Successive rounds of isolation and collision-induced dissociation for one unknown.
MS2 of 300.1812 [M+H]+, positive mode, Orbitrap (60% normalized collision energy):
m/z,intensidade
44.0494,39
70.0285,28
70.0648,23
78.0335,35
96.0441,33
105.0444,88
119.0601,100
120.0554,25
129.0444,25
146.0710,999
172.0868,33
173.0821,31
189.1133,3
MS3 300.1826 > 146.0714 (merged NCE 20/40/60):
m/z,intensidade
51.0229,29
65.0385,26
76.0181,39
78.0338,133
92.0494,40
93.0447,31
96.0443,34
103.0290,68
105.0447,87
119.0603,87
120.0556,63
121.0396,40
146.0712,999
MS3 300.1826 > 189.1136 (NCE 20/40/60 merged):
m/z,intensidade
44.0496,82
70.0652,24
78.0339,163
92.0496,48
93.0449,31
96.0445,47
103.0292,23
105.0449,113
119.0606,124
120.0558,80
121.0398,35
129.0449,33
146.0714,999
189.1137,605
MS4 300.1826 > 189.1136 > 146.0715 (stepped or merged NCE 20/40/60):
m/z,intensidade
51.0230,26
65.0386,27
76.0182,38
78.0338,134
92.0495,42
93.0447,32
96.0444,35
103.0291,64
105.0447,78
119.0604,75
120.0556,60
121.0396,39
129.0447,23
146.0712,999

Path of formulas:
C16H22N5O+ -(C8H14N2O)-> C8H8N3+
C16H22N5O+ -(C6H9NO)-> C10H13N4+ -(C2H5N)-> C8H8N3+
{"formula": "C16H21N5O", "smiles": "N#Cc1cccnc1N1CCN(C(=O)NCC2CCC2)CC1"}
